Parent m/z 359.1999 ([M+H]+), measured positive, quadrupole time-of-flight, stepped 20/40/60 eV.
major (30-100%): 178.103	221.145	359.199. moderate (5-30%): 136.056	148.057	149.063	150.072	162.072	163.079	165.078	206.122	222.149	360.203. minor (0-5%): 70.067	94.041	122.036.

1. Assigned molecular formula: C18H23FN6O
2. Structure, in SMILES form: CC(NC(=O)c1nccnc1N)c1cc(F)ccc1N1CCN(C)CC1
